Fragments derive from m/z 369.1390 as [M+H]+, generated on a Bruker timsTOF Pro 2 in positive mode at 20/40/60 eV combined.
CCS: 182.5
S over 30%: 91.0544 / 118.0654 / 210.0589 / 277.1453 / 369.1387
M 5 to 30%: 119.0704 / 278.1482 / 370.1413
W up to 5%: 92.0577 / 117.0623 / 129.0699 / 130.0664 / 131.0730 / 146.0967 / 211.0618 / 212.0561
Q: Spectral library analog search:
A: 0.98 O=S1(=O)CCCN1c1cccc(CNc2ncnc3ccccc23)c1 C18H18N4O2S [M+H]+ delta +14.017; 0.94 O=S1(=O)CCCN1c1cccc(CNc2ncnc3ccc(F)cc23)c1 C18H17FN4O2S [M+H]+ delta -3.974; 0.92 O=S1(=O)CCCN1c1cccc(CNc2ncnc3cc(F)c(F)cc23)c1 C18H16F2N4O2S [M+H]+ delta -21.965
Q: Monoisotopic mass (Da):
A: 368.1307
Q: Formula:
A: C19H20N4O2S
Q: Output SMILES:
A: Cc1ccc2ncnc(NCc3cccc(N4CCCS4(=O)=O)c3)c2c1
